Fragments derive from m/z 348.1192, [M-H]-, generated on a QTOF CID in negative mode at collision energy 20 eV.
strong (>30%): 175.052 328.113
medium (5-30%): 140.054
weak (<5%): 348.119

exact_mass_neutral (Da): 349.1260. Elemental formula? C17H20FN3O2S. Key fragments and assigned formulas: 328.113 C17H18N3O2S-, 175.052 C9H7N2O2-, 140.054 C7H10NS-. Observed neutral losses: FH (hydrogen fluoride) to 328.113. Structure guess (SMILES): O=C(C)Nc1cc(C(=O)NCCc2nc(CC)c(C)s2)ccc1F.
